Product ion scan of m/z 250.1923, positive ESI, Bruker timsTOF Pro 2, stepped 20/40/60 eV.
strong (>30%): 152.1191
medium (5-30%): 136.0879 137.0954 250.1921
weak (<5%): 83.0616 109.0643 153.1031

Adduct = [M+H]+
Formula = C14H23N3O
Smiles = Cc1cc(NC(=O)CCC(C)C)nc(C(C)C)n1
